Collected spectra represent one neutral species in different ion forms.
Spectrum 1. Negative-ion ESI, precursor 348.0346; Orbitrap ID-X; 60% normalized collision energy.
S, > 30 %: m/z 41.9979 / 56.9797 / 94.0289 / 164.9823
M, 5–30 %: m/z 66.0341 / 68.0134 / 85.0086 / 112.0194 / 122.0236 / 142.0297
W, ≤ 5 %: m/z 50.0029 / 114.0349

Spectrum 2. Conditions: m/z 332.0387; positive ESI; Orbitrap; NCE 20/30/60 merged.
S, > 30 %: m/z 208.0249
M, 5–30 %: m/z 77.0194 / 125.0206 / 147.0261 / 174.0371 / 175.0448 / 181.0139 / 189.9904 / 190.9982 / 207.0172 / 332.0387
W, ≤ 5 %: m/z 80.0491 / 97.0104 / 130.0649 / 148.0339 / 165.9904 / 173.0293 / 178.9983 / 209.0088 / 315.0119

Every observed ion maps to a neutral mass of 349.0419 from 348.0346 as [M-H]-, 349.0420 from 332.0387 as [M+H-H2O]+.
{"formula": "C14H14F3NO2S2", "fragments": "from the [M-H]- precursor, 41.9979 CNO-", "smiles": "c1(-c2ccc(C(O)CNC(=O)CCC(F)(F)F)s2)ccsc1"}
